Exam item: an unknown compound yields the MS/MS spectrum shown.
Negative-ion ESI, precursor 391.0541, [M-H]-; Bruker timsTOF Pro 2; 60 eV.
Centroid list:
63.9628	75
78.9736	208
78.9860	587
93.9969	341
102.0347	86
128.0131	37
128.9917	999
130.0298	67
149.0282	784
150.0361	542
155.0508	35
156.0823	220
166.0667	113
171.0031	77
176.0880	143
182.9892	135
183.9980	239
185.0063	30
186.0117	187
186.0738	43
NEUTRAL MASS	392.0609
PRECURSOR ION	C15H17ClFN2O5S-
FRAGMENTS	183.9980 C8H4ClFNO-, 150.0361 C8H5FNO-, 128.9917 C6H3ClF-, 93.9969 CH4NO2S-, 78.9860 CH3O2S-
FORMULA	C15H18ClFN2O5S
RDBE	7
GROUPS	carboxylic acid; amide; sulfonamide; benzene ring; piperidine; aryl fluoride; aryl chloride
SMILES	O=S(C)(=O)N1CCC(N(CC(=O)O)C(=O)c2ccc(F)c(Cl)c2)CC1
